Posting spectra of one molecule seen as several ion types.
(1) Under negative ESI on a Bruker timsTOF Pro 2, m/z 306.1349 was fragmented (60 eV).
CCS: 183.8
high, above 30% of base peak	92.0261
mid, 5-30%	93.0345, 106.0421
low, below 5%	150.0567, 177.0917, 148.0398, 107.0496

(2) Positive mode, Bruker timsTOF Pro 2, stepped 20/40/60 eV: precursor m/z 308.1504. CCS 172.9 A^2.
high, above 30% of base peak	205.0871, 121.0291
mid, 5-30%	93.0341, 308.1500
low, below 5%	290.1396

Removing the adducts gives 307.1422 from 306.1349 as [M-H]-, 307.1431 from 308.1504 as [M+H]+.
Formula:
C16H21NO5
Interpreted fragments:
from the [M+H]+ precursor, 205.0871 C12H13O3+; 121.0291 C7H5O2+; 93.0341 C6H5O+
Proposed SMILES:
CN(CCC(=O)O)C(=O)c1cccc(OCC2CCCO2)c1
